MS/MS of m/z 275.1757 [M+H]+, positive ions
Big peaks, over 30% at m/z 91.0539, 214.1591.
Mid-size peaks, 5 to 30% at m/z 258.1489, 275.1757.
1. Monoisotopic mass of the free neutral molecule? 274.1681
2. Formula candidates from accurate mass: C16H22N2O2 (+1.1 ppm), C9H22N8S (-1.4 ppm), C13H23FN2O3 (-3.1 ppm), C11H23ClN6 (+4.2 ppm); 5 CHNOPSFCl formulas within 5 ppm
3. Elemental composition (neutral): C16H22N2O2
4. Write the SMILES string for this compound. c1cccc(COC(=O)NC23CCCC(N)(CC2)C3)c1
5. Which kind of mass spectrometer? Orbitrap ID-X
6. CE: stepped or merged NCE 20/30/60
